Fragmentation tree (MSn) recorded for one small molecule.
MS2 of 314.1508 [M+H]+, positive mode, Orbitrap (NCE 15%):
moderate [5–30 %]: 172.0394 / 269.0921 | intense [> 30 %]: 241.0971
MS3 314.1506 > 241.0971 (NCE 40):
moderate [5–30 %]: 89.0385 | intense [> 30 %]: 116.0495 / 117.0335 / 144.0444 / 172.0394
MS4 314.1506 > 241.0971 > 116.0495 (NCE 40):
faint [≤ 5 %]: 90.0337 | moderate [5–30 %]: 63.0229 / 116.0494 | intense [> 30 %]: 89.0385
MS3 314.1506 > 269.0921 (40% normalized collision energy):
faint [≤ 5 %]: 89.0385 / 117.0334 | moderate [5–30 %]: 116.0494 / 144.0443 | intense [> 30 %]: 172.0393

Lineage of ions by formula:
C17H20N3O3+ -(C3H7NO)-> C14H13N2O2+ -(C6H7NO2)-> C8H6N+
C17H20N3O3+ -(C2H7N)-> C15H13N2O3+
From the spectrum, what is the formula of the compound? C17H19N3O3
2D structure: CN(C)C(=O)C1CCCN1C(=O)c1ocnc1-c1ccccc1
